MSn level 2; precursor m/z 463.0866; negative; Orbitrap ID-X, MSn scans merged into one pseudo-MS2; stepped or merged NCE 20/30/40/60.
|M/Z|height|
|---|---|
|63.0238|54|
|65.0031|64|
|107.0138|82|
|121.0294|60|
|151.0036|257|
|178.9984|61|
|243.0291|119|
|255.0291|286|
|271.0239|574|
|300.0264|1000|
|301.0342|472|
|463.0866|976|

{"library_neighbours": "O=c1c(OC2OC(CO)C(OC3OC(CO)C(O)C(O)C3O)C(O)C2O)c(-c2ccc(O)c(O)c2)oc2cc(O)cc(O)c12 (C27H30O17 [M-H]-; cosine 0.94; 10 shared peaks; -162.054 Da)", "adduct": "[M-H]-", "candidate_formulas": "C17H28Cl2F2N2O2S2 (+0.3 ppm), C21H20O12 (-3.4 ppm), C18H20F3N2O7P (-4.6 ppm); 203 CHNOPSFCl formulas within 5 ppm", "formula": "C21H20O12", "precursor_ion": "C21H19O12-", "class": "Flavonoids / Flavonoid glycosides", "np_class": "Shikimates and Phenylpropanoids > Flavonoids > Flavonols", "groups": "phenol, alcohol, glycoside, benzene ring", "smiles": "O=c1c(OC2OC(CO)C(O)C(O)C2O)c(-c2ccc(O)c(O)c2)oc2cc(O)cc(O)c12"}
